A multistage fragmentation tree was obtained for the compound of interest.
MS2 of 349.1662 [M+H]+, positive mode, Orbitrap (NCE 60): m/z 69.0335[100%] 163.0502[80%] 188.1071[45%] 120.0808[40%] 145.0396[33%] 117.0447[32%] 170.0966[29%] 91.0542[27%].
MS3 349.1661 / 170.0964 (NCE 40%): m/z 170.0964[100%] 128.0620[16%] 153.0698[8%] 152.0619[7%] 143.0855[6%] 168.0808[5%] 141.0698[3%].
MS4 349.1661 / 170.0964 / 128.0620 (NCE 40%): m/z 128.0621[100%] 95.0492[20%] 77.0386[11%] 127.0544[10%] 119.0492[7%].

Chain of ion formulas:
C20H21N4O2+, minus C8H9N3O2 gives C12H12N+, minus C2H4N gives C10H8+
Question: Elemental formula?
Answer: C20H20N4O2
Question: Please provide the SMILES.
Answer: O=C(NC(CN1CCCC1=O)c1ccccc1)c1cccc2cn[nH]c12
